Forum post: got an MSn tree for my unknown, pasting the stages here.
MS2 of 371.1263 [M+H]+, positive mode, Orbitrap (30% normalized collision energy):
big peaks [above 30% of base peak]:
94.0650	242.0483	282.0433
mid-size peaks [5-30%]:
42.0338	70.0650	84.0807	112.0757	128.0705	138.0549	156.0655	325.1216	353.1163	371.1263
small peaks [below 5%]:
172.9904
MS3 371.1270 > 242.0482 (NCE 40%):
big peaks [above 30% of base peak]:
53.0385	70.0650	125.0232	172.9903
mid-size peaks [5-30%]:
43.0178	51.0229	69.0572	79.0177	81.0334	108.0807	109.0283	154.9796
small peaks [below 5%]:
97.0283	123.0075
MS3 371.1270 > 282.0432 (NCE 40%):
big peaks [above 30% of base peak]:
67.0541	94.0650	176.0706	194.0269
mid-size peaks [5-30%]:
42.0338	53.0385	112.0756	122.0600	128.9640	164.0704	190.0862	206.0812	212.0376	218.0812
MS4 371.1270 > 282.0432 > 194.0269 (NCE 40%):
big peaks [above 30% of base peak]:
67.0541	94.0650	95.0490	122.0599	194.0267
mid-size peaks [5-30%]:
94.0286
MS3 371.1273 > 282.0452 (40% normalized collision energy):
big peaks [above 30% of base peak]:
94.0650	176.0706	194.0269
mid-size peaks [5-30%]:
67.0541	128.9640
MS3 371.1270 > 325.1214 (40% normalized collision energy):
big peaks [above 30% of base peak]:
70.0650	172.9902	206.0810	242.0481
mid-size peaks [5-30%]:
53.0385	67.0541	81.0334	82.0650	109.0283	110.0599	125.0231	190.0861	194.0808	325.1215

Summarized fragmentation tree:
C16H23N2O6S+ -(C6H11NO2)-> C10H12NO4S+
C16H23N2O6S+ -(C4H11NO)-> C12H12NO5S+ -(C3H4O3)-> C9H8NO2S+
C16H23N2O6S+ -(CH2O2)-> C15H21N2O4S+
- Formula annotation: C16H22N2O6S
- Connectivity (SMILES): Cc1oc(C(=O)N2CCCC(C(=O)O)C2)cc1S(=O)(=O)N1CCCC1
